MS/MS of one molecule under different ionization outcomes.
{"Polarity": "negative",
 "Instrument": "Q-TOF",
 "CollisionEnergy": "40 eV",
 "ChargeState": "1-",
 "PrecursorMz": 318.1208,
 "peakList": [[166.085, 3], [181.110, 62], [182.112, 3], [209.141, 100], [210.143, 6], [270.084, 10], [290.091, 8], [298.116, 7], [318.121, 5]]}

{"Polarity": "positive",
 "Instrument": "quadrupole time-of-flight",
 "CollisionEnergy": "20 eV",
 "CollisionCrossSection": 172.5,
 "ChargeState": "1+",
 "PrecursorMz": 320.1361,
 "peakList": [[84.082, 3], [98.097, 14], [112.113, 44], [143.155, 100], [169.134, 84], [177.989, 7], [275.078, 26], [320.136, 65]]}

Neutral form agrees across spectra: 319.1281 from 318.1208 as [M-H]-, 319.1288 from 320.1361 as [M+H]+.
1. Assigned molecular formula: C12H19F2N5OS
2. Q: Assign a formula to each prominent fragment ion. from the [M-H]- precursor, 298.116 C12H17FN5OS-; 290.091 C10H14F2N5OS-; 270.084 C10H13FN5OS-
3. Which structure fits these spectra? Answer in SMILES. CN(CC1(N(C)C)CCC1)C(=O)Nc1nnc(C(F)F)s1
